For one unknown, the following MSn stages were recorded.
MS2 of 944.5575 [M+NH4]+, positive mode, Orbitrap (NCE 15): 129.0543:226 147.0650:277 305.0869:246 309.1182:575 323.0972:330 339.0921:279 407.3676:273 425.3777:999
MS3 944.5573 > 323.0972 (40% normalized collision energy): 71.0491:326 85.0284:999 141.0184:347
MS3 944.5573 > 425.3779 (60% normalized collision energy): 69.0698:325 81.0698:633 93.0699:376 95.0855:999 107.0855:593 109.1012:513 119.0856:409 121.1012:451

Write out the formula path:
C48H82NO17+ -(C36H63NO7)-> C12H19O10+
C48H82NO17+ -(C18H33NO16)-> C30H49O+
Question: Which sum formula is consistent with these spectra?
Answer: C48H78O17
Question: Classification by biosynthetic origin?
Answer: Terpenoids / Triterpenoids
Question: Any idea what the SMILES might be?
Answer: CC1OC(OC2C(OC3C(OC4CCC5(C)C(CCC6(C)C5CC=C5C7CC(C)(C)CC(O)C7(C)CCC56C)C4(C)C)OC(C(=O)O)C(O)C3O)OC(CO)C(O)C2O)C(O)C(O)C1O
Question: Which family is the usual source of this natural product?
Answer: Fabaceae
